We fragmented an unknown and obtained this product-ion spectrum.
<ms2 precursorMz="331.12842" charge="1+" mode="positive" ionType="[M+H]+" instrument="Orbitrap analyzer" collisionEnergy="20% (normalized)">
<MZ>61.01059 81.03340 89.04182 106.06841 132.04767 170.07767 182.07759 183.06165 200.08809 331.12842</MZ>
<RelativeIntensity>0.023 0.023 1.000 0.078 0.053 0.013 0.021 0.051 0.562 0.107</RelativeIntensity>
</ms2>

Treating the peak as [M+H]+ leaves a neutral of 331.12842 - 1.0073 = 330.1211 Da.
Accurate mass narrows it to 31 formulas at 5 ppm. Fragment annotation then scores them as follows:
C15H20F2N2O2S -0.6 ppm, 100%
C9H22N4O7S +0.7 ppm, 99%
C10H18N8O3S -3.4 ppm, 100%
C8H17F3N8OS +4.0 ppm, 99%
Fragments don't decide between C15H20F2N2O2S and C10H18N8O3S here. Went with C15H20F2N2O2S (-0.6 ppm, RDBE 6).
Fragment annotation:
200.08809 C10H12F2NO+, loss of C5H9NOS
183.06165 C10H9F2O+, loss of C5H12N2OS
132.04767 C5H10NOS+, loss of C10H11F2NO
106.06841 C4H12NS+, loss of C11H9F2NO2
89.04182 C4H9S+, loss of C11H12F2N2O2
Record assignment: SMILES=c1(F)ccc(C2OCCC2NC(=O)NC(C)CSC)cc1F; formula=C15H20F2N2O2S
